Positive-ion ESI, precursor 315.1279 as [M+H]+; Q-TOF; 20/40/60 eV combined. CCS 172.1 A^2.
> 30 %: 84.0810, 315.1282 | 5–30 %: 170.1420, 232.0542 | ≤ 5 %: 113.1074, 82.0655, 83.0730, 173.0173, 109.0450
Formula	C15H20ClFN2O2
Smiles	CC(Oc1ccc(F)cc1Cl)C(=O)N(C)C1CCNCC1
